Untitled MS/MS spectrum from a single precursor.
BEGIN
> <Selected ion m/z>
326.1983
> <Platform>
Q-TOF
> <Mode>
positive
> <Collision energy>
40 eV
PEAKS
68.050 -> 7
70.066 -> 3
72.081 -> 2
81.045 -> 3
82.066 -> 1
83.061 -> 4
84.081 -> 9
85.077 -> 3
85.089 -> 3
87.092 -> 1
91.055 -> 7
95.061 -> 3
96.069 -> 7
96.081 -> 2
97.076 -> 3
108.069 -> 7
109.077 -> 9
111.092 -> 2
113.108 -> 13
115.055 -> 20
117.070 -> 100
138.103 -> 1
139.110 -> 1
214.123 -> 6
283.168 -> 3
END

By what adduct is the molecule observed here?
[M+H]+
Neutral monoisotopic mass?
325.1903
Parent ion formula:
C18H24N5O+
Precursor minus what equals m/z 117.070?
C9H15N5O
Deduce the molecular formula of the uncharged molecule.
C18H23N5O
Detected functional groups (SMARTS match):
amide; tertiary amine; benzene ring; pyrrolidine
Enter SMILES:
CN(C)C1CN(C(=O)C2Cc3ccccc3C2)CC1n1ccnn1
